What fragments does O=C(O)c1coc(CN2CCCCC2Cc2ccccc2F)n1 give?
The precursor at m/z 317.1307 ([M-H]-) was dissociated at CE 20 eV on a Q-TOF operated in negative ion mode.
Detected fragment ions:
**+++ (over 30%)** 273.1410
**++ (5 to 30%)** 163.0874 317.1306
**+ (up to 5%)** 96.0325 253.1363
CCS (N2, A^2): 177.0
